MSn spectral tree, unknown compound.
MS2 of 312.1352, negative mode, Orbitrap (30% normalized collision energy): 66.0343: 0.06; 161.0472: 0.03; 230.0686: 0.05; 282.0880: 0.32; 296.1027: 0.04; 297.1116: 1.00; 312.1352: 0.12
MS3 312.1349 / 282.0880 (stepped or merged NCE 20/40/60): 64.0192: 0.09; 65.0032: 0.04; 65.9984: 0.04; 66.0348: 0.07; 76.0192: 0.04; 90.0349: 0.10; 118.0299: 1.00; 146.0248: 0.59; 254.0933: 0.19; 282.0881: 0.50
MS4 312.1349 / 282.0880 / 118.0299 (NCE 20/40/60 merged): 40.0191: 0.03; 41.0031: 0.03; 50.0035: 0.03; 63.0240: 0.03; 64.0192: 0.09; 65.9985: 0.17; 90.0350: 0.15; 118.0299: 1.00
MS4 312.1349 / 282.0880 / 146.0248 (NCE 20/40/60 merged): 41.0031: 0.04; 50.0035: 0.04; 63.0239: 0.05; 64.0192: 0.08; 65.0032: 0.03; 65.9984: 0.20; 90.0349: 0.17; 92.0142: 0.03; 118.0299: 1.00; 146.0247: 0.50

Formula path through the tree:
C17H18N3O3-, minus C2H6 gives C15H12N3O3-, minus C8H8N2O2 gives C7H4NO-
By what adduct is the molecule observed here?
[M-H]-
What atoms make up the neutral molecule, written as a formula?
C17H19N3O3
Give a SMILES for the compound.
COc1cc2cc(C(=O)NCCn3cccc3)[nH]c2cc1OC
